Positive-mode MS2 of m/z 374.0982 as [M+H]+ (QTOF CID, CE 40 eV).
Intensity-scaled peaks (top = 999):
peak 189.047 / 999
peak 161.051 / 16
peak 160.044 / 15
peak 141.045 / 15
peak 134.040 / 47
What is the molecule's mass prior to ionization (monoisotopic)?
373.0896
Calculated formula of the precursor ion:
C18H17FN3O3S+
Which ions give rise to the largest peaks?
189.047 C10H6FN2O+
Can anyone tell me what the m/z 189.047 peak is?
C10H6FN2O+
Which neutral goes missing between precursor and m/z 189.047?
C8H11NO2S
Empirical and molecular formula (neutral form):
C18H16FN3O3S
How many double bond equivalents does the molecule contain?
12
Detected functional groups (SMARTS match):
amide; sulfone; benzene ring; pyrazole; aryl fluoride
Candidate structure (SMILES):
CN(C(=O)c1ccn(-c2ccccc2F)n1)c1ccc(S(C)(=O)=O)cc1
